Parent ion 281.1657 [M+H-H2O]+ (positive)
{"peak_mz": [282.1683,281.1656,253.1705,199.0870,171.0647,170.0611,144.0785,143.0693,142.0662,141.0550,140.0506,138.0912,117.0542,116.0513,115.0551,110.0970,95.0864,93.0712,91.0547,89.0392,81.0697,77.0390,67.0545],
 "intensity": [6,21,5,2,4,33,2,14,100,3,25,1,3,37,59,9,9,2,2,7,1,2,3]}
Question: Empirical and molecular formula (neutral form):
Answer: C18H22N2O2
Question: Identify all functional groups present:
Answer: amide, alcohol, nitrile, benzene ring
Question: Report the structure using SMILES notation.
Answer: CC1(O)CCCN(C(=O)C2(c3ccc(C#N)cc3)CC2)CC1
Question: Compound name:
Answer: 4-[1-(4-hydroxy-4-methylazepane-1-carbonyl)cyclopropyl]benzonitrile
Question: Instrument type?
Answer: Bruker timsTOF Pro 2
Question: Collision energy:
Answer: stepped 20/40/60 eV
Question: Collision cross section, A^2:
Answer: 169.0
